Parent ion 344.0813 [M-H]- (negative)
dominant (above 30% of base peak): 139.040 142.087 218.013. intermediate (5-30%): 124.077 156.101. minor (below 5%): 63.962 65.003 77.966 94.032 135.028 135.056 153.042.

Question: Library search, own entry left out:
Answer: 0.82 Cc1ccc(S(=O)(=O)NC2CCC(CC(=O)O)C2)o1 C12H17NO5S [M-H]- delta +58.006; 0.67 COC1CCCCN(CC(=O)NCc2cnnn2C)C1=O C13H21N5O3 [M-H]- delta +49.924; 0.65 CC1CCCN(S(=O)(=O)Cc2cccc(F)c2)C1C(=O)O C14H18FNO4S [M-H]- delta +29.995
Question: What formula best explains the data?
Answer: C14H19NO7S
Question: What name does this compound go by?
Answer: 2-(1-{[4-(methoxycarbonyl)-5-methylfuran-2-yl]sulfonyl}piperidin-4-yl)acetic acid
Question: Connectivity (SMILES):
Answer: COC(=O)c1cc(S(=O)(=O)N2CCC(CC(=O)O)CC2)oc1C
Question: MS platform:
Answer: Bruker timsTOF Pro 2
Question: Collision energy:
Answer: 40 eV
Question: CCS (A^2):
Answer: 174.2
